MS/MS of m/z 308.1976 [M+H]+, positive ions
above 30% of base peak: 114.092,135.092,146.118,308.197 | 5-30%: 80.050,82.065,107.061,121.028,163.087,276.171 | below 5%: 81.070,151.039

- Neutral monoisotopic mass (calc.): 307.1896
- Neutral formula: C16H25N3O3
- Which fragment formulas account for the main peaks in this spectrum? 146.118 C7H16NO2+, 135.092 C8H11N2+, 114.092 C6H12NO+
- Moieties: amide; methoxy; pyrrolidine; pyrazole
- Top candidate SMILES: C1(COC)CC(OC)CN1C(=O)Cc1n[nH]c2c1CCCC2
- Instrument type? Bruker timsTOF Pro 2
- Energy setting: stepped 20/40/60 eV
- Collision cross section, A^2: 175.8
